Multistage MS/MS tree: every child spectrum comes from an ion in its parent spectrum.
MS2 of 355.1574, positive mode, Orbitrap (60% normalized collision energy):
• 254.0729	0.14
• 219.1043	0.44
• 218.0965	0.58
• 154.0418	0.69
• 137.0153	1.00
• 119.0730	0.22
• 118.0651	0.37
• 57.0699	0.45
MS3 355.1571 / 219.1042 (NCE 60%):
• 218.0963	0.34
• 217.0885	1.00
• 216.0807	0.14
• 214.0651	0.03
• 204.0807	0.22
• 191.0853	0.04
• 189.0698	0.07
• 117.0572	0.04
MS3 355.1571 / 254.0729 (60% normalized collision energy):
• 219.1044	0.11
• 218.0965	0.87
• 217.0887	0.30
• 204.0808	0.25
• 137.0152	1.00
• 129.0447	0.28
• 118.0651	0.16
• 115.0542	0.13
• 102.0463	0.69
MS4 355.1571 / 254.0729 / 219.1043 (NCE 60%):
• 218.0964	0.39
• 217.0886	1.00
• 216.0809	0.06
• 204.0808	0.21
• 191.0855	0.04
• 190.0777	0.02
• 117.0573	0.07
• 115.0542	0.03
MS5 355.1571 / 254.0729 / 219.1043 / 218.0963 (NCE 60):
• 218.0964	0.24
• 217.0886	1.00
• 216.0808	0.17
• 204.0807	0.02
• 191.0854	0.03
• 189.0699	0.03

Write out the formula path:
C21H24ClN2O+, minus C5H11ClNO gives C16H13N+
C21H24ClN2O+, minus C5H11NO gives C16H13ClN+, minus Cl gives C16H13N+, minus H gives C16H12N+
adduct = [M+H]+
formula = C21H23ClN2O
class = Organoheterocyclic compounds > Indoles and derivatives > Indoles
smiles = CC(C)CC(=O)NCC(c1ccccc1Cl)c1c[nH]c2ccccc12
